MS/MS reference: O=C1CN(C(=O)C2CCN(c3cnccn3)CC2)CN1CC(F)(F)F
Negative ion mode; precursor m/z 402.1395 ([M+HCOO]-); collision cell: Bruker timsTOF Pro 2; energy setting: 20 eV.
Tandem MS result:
```
118.029   27
173.101   2
231.125   100
269.106   6
287.112   12
356.136   18
368.129   3
```
